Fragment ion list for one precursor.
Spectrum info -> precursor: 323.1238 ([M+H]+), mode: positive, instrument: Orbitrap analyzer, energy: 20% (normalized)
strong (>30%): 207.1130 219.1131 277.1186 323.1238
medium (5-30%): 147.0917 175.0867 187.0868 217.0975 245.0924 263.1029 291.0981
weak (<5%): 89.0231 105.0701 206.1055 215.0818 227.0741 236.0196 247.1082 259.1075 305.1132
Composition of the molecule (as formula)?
C15H18N2O6
Write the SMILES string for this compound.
COC(=O)N1CCCc2cc(NC(=O)COCC(=O)O)ccc21
